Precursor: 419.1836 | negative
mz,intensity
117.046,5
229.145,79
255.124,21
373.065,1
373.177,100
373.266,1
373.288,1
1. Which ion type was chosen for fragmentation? [M+HCOO]-
2. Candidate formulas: C21H22N6O (-0.3 ppm), C14H32Cl2N4O3 (+0.7 ppm), C17H33ClF2O2S (-1.0 ppm), C19H31ClO5 (-1.6 ppm), C18H23FN6O2 (-3.4 ppm); 38 CHNOPSFCl formulas within 5 ppm
3. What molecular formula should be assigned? C21H22N6O
4. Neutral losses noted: CH2O2 (formic acid from the adduct) to 373.177
5. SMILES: CN1CCC(NC(=O)Nc2ccc(C#N)cc2)CC1c1nc2ccccc2[nH]1
6. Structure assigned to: Glasdegib
7. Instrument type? Orbitrap ID-X
8. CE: NCE 20
